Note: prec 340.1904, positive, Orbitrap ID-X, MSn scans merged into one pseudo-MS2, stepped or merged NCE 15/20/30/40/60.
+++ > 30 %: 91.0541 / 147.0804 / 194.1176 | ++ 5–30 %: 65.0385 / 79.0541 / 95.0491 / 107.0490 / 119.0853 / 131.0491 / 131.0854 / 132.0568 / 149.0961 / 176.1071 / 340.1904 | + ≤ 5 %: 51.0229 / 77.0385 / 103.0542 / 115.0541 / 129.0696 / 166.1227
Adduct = [M+H]+
Formula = C21H25NO3
Fragments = 194.1176 C11H16NO2+; 147.0804 C10H11O+; 91.0541 C7H7+
Smiles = CC(O)(CCc1ccccc1)C(=O)NC1CCCOc2ccccc21
